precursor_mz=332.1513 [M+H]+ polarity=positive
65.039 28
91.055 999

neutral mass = 331.1433
formula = C19H17N5O
fragments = 91.055 C7H7+
smiles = CNc1ccc(C#N)cc1NC(=O)c1cnn(Cc2ccccc2)c1
instrument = Bruker timsTOF Pro 2
collision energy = 60 eV
ccs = 191.1
